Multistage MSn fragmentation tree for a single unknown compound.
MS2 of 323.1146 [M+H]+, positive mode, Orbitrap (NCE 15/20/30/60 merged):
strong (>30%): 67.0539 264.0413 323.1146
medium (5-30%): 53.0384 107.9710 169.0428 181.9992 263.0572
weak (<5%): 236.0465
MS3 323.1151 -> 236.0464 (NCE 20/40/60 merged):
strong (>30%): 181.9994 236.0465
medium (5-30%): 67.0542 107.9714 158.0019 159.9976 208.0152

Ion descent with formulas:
C12H18F3N4OS+ -(C4H9NO)-> C8H9F3N3S+
Formula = C12H17F3N4OS
Smiles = CCCNC(=O)C1CCCN(c2nc(C(F)(F)F)ns2)C1
